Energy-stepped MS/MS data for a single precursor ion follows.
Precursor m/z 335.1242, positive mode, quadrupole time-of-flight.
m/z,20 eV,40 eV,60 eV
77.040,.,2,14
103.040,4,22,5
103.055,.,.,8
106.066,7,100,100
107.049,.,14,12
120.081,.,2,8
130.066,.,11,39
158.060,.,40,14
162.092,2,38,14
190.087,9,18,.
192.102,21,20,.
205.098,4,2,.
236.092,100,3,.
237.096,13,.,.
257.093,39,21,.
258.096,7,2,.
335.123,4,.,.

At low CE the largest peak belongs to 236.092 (C12H14NO4+); by high CE, 106.066 (C7H8N+) is largest.
{"adduct": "[M+H]+", "fragments": "257.093 C14H13N2O3+; 236.092 C12H14NO4+; 192.102 C11H14NO2+; 190.087 C11H12NO2+; 162.092 C10H12NO+; 158.060 C10H8NO+; 130.066 C9H8N+; 106.066 C7H8N+", "formula": "C16H18N2O6", "smiles": "COC(C)(C(=O)O)C(=O)Nc1ccc(CN2C(=O)CCC2=O)cc1", "name": "2-({4-[(2,5-dioxopyrrolidin-1-yl)methyl]phenyl}carbamoyl)-2-methoxy-2-methylacetic acid"}
